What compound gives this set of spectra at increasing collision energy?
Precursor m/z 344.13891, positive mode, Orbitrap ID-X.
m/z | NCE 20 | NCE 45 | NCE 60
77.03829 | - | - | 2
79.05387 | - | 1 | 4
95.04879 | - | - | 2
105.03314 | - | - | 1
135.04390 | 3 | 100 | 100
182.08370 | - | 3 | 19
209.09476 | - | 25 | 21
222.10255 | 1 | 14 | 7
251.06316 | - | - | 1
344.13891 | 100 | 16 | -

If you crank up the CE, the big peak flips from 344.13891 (C21H18N3O2+) to 135.04390 (C8H7O2+).
adduct	[M+H]+
fragments	222.10255 C14H12N3+; 209.09476 C13H11N3+; 135.04390 C8H7O2+
formula	C21H17N3O2
smiles	c1cc(NCc2ccc3c(c2)OCO3)cc(-c2nc3ccccc3[nH]2)c1
